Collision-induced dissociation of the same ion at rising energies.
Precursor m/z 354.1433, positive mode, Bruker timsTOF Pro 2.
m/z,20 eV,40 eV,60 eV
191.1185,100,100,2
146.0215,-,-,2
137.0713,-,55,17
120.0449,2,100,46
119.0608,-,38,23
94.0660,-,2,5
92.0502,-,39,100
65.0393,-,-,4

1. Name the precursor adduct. [M+H]+
2. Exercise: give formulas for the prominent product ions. 137.0713 C7H9N2O+, 120.0449 C7H6NO+, 119.0608 C7H7N2+
3. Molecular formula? C17H18F3N3O2
4. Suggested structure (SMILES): c1ccnc(C)c1C(=O)NC(C)(C)COc1ccc(C(F)(F)F)cn1
5. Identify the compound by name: 2-methyl-N-(2-methyl-1-{[5-(trifluoromethyl)pyridin-2-yl]oxy}propan-2-yl)pyridine-3-carboxamide
